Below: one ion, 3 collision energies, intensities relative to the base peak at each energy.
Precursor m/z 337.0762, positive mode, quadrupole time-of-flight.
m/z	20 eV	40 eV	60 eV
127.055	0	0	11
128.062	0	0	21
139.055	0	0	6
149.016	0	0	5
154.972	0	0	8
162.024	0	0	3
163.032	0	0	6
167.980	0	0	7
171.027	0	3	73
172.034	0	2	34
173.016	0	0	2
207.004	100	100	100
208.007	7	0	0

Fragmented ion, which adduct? [M+H]+
Identify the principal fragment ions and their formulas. 207.004 C11H8ClS+; 172.034 C11H8S+; 171.027 C11H7S+
Best-fit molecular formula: C16H17ClN2O2S
Proposed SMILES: NC(=O)C1CN(Cc2ccc(-c3cccc(Cl)c3)s2)CCO1
